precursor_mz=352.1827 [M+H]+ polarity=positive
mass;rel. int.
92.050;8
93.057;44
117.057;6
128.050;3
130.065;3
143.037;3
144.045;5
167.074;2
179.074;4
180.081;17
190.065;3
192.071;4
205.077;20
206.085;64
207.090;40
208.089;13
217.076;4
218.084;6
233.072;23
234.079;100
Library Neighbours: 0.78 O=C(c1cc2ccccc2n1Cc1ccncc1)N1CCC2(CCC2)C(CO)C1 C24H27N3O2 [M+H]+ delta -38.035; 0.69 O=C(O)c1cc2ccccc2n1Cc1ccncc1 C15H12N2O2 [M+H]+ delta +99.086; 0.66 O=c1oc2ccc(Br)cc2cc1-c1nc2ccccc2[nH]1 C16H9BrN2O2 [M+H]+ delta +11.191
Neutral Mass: 351.1747
Candidate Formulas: C15H27ClF5N (+0.6 ppm), C21H22FN3O (+2.1 ppm), C11H20F3N9O (+3.2 ppm), C15H24F3N3O3 (-4.4 ppm), C12H26ClN7O3 (-8.9 ppm); 41 CHNOPSFCl formulas within 10 ppm
Formula: C21H22FN3O
Precursor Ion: C21H23FN3O+
Fragments: 234.079 C15H10N2O+, 233.072 C15H9N2O+, 218.084 C15H10N2+, 207.090 C14H11N2+, 144.045 C9H6NO+, 117.057 C8H7N+, 93.057 C6H7N+, 92.050 C6H6N+
Smiles: O=C(NCCC1(F)CCC1)c1cc2ccccc2n1Cc1ccncc1
Instrument: Bruker timsTOF Pro 2
Collision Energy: 60 eV
Ccs: 194.1
